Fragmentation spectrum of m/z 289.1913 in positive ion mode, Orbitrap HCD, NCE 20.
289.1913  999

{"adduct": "[M+H]+", "neutral_mass": "288.1838", "candidate_formulas": "C17H24N2O2 (+0.9 ppm), C10H24N8S (-1.5 ppm), C7H22F2N8O2 (+2.2 ppm), C14H25FN2O3 (-3.1 ppm), C15H29O3P (-4.9 ppm); 6 CHNOPSFCl formulas within 5 ppm", "formula": "C17H24N2O2", "precursor_ion": "C17H25N2O2+"}
